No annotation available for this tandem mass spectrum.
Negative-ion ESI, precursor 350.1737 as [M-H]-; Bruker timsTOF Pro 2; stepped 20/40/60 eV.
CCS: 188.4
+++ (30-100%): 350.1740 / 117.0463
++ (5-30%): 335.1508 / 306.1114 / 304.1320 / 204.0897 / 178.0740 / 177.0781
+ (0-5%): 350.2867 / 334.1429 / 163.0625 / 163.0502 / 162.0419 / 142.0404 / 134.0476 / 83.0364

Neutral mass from [M-H]-: 350.1737 + 1.0073 = 351.1810 Da.
43 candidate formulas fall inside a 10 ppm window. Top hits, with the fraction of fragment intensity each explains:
C18H21N7O +0.6 ppm, 96%
C18H29N3S2 +2.0 ppm, 84%
C15H22FN7O2 -2.6 ppm, 74%
Under C18H21N7O, m/z 134.0476 reads as C5H4N5-; under C18H29N3S2 it has no valid formula.
We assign C18H21N7O, which fits the MS/MS peaks best (+0.6 ppm; RDBE = 12).
Identify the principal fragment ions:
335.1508 C17H17N7O-, loss of a methyl radical (CH3)
306.1114 C15H12N7O-, loss of C3H8
304.1320 C16H14N7-, loss of C2H6O
204.0897 C9H10N5O-, loss of C9H10N2
178.0740 C7H8N5O-, loss of C11H12N2
177.0781 C8H9N4O-, loss of C10H11N3
117.0463 C7H5N2-, loss of C11H15N5O
Formula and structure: C18H21N7O; O(C)Cc1cc(NC(C)c2nc3ccccc3n2CC)n2ncnc2n1
